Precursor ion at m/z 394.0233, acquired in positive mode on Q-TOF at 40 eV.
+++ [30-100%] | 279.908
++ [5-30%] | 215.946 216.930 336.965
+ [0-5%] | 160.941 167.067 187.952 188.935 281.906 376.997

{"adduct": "[M+H]+", "formula": "C13H17BrFN3O3S", "smiles": "CC1CN(C(=O)c2cc(F)cc(S(N)(=O)=O)c2Br)CC(C)N1", "name": "2-bromo-3-(3,5-dimethylpiperazine-1-carbonyl)-5-fluorobenzene-1-sulfonamide"}
